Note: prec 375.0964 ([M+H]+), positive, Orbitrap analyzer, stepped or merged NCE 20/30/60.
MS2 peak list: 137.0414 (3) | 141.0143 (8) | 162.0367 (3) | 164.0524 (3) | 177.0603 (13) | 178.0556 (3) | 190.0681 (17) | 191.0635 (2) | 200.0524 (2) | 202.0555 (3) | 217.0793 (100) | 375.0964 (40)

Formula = C19H16F2N2O2S
Groups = ester; aniline nitrogen; benzene ring; thiazole; aryl fluoride
Smiles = Cc1ccc(C)c2sc(N3CC(OC(=O)c4c(F)cccc4F)C3)nc12
